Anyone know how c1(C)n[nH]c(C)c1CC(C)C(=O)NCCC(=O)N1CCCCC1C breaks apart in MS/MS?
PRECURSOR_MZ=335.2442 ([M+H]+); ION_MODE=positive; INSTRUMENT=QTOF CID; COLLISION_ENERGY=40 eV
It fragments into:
**DOMINANT [over 30%]** 109.0765
**INTERMEDIATE [5 to 30%]** 154.1230, 100.1125
**MINOR [up to 5%]** 137.1078, 171.1497, 165.1025, 126.0915
CCS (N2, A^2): 179.5
